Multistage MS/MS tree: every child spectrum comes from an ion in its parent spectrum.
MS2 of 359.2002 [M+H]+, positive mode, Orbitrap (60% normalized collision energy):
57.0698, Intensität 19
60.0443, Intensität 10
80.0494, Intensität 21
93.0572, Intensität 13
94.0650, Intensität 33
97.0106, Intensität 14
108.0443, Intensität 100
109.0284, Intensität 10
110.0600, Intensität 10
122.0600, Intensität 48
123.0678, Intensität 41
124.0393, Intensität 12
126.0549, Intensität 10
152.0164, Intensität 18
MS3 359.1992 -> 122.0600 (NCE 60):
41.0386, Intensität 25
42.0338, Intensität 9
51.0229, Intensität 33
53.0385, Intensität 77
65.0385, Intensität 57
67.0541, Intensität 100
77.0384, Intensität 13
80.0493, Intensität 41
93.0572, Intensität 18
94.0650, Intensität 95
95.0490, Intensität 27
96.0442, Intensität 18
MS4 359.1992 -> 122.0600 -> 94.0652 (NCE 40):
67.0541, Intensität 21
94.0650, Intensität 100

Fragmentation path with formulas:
C17H31N2O4S+ -(C10H23NO3S)-> C7H8NO+ -(CO)-> C6H8N+
FORMULA	C17H30N2O4S
SMILES	O=S1(=O)CCC(C(=O)NC(C)(C)CC(C)(C)C)C12CN(C(C)=O)C2
